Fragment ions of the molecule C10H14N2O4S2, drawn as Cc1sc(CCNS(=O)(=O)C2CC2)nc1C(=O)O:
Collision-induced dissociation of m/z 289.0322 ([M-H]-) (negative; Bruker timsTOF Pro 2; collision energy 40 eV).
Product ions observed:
strong (>30%): 70.9952 112.0224 [C5H6NS-] 120.0119 [C3H6NO2S-] 156.0123 [C6H6NO2S-]
medium (5-30%): 79.9799 [H2NO2S-] 105.0006 [C3H5O2S-] 139.0328 [C6H7N2S-] 140.0418 [C6H8N2S-] 141.0484 [C6H9N2S-] 146.0279 [C5H8NO2S-]
weak (<5%): 117.9981 [C3H4NO2S-] 125.0722 145.0076 146.0366 157.0419 158.0253
